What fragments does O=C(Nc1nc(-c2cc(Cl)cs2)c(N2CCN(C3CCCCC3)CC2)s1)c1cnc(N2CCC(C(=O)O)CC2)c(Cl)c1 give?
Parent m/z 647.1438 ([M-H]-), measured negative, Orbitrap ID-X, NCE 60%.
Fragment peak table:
- 253.961 100
- 57.975 91
- 307.059 89
- 380.089 63
- 211.927 57
- 268.984 48
- 254.969 46
- 297.003 38 C11H10ClN4S2-
- 241.961 26 C8H5ClN3S2-
- 240.954 25
- 226.950 23
- 281.956 19
- 227.946 15 C7H3ClN3S2-
- 228.953 12
- 281.993 10 C11H9ClN3S2-
- 267.977 9
